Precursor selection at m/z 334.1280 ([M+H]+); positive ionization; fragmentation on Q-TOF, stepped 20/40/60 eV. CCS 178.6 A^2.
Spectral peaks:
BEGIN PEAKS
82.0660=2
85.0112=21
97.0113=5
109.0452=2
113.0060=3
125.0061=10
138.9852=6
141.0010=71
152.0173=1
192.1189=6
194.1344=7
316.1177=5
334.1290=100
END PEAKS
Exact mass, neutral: 333.1199. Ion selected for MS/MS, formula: C18H21FNO2S+. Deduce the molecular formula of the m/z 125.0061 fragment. C6H5OS+. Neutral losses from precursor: H2O (water) to 316.1177. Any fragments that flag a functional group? 109.0452 = fluorobenzyl. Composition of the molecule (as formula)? C18H20FNO2S. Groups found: carboxylic acid, tertiary amine, benzene ring, piperidine, thiophene, aryl fluoride. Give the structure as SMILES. C(c1ccsc1C(=O)O)N1CCC(Cc2ccccc2F)CC1.
